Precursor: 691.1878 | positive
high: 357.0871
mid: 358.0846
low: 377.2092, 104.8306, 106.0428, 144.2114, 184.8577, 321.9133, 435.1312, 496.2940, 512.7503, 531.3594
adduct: [2M+Na]+
formula: C16H18N2O4S
instrument: Bruker timsTOF Pro 2
collision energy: 20/40/60 eV combined
ccs: 255.7
